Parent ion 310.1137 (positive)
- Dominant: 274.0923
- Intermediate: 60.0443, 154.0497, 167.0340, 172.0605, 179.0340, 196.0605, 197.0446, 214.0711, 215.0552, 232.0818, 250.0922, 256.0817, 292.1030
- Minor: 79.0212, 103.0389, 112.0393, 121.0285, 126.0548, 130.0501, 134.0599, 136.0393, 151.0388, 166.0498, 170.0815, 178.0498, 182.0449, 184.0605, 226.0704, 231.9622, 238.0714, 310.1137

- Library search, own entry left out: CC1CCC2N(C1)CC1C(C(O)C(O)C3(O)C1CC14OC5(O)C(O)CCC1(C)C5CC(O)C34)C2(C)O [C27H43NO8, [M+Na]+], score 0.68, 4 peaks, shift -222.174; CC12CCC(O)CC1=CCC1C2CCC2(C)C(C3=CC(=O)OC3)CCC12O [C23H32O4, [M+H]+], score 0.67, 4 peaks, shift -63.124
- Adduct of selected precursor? [M+H]+
- Candidate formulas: C14H22Cl2FNO (+0.6 ppm), C11H19NO9 (+1.4 ppm), C13H16FN5OS (+1.5 ppm), C8H11F4N9 (-3.0 ppm), C12H21ClFN3OS (-4.4 ppm); 18 CHNOPSFCl formulas within 5 ppm
- Molecular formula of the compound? C11H19NO9
- Biosynthetic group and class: Carbohydrates; Aminosugars and aminoglycosides
- Which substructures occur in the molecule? carboxylic acid; amide; alcohol
- Name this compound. N-acetylneuraminic acid
- Inferred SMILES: CC(=O)NC1C(O)CC(O)(C(=O)O)OC1C(O)C(O)CO
- Most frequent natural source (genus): Homo
- MS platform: Orbitrap ID-X
- CE: NCE 15%
